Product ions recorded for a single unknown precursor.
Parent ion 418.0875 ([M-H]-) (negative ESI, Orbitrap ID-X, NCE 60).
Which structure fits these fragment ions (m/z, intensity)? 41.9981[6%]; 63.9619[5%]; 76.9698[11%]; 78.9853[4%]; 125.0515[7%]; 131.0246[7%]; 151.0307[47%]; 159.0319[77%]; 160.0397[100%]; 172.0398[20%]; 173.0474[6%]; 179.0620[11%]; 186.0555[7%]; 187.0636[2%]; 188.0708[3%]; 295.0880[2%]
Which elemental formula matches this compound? C19H18FN3O5S. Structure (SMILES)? Cc1ccc2c(c1)C(=O)N(C(C)C(=O)Nc1ccc(F)c(NS(C)(=O)=O)c1)C2=O.
